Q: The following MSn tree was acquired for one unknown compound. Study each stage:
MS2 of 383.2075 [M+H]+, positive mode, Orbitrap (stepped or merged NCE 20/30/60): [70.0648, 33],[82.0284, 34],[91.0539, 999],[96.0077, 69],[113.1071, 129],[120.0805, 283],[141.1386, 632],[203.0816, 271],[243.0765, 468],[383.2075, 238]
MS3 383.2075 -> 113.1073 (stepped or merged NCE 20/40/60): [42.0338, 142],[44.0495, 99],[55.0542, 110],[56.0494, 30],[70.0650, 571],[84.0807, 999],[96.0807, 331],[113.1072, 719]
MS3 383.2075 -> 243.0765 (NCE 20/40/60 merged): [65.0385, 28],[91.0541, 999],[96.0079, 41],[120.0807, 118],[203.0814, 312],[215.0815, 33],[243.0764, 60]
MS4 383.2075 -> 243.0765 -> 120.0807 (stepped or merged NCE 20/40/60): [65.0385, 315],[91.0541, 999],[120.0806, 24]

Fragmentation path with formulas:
C21H27N4O3+ -(C15H14N2O3)-> C6H13N2+
C21H27N4O3+ -(C8H16N2)-> C13H11N2O3+ -(C5HNO3)-> C8H10N+
FORMULA: C21H26N4O3
SMILES: c1ccccc1Cn1ccc(=O)n(CC(=O)N2CCC(N3CCCC3)C2)c1=O
